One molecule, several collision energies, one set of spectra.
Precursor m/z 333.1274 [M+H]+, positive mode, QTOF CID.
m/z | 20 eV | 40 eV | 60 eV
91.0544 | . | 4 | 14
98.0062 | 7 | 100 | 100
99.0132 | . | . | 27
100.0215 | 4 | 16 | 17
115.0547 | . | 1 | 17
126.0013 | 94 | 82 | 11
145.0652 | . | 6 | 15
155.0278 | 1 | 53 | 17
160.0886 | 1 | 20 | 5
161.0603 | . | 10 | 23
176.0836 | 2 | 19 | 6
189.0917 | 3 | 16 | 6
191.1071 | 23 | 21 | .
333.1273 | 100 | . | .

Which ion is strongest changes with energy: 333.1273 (C17H21N2O3S+) at the low end, 98.0062 (C4H4NS+) at the high end.
{"formula": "C17H20N2O3S", "smiles": "COc1cc(CC2CN(C(=O)c3cnc(C)s3)C2)cc(OC)c1"}
